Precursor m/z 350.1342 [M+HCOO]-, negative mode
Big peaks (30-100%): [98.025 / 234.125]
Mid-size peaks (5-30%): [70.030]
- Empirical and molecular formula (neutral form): C13H18F3N3O2
- Formula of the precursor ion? C14H19F3N3O4-
- Fragment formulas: 234.125 C12H16N3O2-, 98.025 C4H4NO2-, 70.030 C3H4NO-
- Known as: 2-methyl-4-(propan-2-yl)-N-(3,3,3-trifluoro-2-hydroxy-2-methylpropyl)pyrimidine-5-carboxamide
- SMILES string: Cc1ncc(C(=O)NCC(C)(O)C(F)(F)F)c(C(C)C)n1
- MS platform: Bruker timsTOF Pro 2
- Energy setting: 40 eV
- Collision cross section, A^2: 174.4
